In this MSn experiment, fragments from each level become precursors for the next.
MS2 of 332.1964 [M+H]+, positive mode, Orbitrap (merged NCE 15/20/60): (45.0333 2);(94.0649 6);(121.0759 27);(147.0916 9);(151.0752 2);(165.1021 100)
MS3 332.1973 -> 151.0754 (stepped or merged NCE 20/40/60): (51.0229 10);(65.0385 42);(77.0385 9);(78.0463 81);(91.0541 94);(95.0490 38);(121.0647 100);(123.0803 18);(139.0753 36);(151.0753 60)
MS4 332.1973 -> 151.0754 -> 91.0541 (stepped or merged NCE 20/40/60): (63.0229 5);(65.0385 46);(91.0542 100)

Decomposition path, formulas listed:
C18H26N3O3+ -(C9H15N3O)-> C9H11O2+ -(C2H4O2)-> C7H7+
{"formula": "C18H25N3O3", "smiles": "COc1ccc(OC)c(CNC2CCCc3c2cnn3CCO)c1"}
